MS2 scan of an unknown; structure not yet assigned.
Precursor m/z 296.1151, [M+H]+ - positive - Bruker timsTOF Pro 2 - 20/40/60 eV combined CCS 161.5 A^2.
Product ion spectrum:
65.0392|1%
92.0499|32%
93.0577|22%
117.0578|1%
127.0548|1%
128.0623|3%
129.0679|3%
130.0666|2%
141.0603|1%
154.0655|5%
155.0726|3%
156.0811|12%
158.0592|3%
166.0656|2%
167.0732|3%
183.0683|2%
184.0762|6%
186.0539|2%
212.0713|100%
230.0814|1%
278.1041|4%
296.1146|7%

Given [M+H]+, one obtains M = 296.1151 - 1.0073 = 295.1078 Da.
Within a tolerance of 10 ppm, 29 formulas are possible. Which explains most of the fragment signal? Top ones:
C12H14FN5O3 -0.8 ppm, 93%
C7H15ClFN9O +2.1 ppm, 90%
C15H13N5O2 +3.0 ppm, 95%
C11H21NO6S -3.8 ppm, 58%
C10H19FN3O4P -6.4 ppm, 93%
Looks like C15H13N5O2 is the answer: fragments fit, +3.0 ppm, RDBE 12.
Fragment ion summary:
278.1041 C15H12N5O+, loss of water (H2O)
212.0713 C13H10NO2+, loss of C2H4N4
184.0762 C12H10NO+, loss of C3H4N4O
156.0811 C11H10N+, loss of C4H4N4O2
154.0655 C11H8N+, loss of C4H6N4O2
93.0577 C6H7N+, loss of C9H7N4O2
92.0499 C6H6N+, loss of C9H8N4O2
Substructures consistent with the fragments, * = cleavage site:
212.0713 *C(=O)c1cccc(OCc2cccnc2)c1
184.0762 *c1cccc(OCc2cccnc2)c1
93.0577 *Cc1cccnc1
92.0499 *Cc1cccnc1
Candidate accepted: O=C(Nc1nnc[nH]1)c1cccc(OCc2cccnc2)c1, C15H13N5O2.
